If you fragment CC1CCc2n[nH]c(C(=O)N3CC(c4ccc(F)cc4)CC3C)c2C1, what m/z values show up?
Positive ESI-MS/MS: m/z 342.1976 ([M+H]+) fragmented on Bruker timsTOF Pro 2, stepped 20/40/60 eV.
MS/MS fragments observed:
>30%: m/z 163.087 [C9H11N2O+]; 342.198 [C20H25FN3O+]
5-30%: m/z 121.040 [C6H5N2O+]; 180.119 [C11H15FN+]
Ion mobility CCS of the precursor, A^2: 185.8
